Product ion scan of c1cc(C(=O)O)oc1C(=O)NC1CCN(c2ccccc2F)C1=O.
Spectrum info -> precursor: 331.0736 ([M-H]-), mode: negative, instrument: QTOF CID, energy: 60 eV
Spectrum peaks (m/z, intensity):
(108.0423 63),(110.0494 47),(121.0170 100),(144.0897 4)
Ion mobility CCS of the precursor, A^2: 184.6
